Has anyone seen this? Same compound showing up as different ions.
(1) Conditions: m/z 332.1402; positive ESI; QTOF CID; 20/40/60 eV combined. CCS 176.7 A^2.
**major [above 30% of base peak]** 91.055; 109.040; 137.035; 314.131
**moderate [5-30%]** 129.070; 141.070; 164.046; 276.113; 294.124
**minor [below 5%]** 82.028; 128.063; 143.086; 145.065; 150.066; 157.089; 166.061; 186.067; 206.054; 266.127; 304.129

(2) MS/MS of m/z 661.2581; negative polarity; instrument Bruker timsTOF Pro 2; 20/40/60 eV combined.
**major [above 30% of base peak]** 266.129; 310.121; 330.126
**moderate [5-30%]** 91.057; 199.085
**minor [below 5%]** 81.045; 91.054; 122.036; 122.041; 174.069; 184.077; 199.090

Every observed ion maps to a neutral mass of 331.1329 from 332.1402 as [M+H]+; 331.1327 from 661.2581 as [2M-H]-.
Q: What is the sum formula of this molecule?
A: C17H18FN3O3
Q: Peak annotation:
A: from the [M+H]+ precursor, 314.131 C17H17FN3O2+; 141.070 C11H9+; 137.035 C6H5N2O2+; 109.040 C5H5N2O+; 91.055 C7H7+
Q: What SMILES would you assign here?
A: Cn1ncc(C(=O)O)c1C(=O)N1CC(F)C(Cc2ccccc2)C1
